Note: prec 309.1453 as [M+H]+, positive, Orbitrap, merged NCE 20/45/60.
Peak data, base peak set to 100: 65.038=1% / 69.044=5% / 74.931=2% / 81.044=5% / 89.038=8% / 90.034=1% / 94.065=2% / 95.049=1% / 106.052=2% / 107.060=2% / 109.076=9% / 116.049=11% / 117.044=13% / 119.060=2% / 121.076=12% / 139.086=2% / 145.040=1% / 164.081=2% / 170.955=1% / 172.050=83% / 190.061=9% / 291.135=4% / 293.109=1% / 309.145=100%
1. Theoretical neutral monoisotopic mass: 308.1386
2. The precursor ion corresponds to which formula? C16H17N6O+
3. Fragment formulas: 291.135 C16H15N6+, 172.050 C9H6N3O+, 121.076 C7H9N2+, 117.044 C7H5N2+, 109.076 C6H9N2+, 81.044 C4H5N2+, 69.044 C3H5N2+
4. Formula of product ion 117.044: C7H5N2+
5. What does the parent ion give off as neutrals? H2O (water) to 291.135
6. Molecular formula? C16H16N6O
7. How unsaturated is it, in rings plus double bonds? 12
8. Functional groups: amide, benzene ring, imidazole
9. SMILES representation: O=C(c1cnn(-c2ccccc2)n1)N1CC(Cn2ccnc2)C1
